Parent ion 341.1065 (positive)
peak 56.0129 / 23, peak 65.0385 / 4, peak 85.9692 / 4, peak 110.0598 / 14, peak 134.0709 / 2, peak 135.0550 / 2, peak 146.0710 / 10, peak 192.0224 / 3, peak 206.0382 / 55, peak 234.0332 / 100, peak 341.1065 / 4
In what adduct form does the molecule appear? [M+H]+
Assigned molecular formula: C17H16N4O2S
Key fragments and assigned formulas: 234.0332 C10H8N3O2S+; 206.0382 C9H8N3OS+; 56.0129 C2H2NO+
Annotated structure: Cc1cccn2c(=O)nc(SCC(=O)N(C)c3ccccc3)nc12
Which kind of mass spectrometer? Orbitrap ID-X, MSn scans merged into one pseudo-MS2
Which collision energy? stepped or merged NCE 15/20/40/60
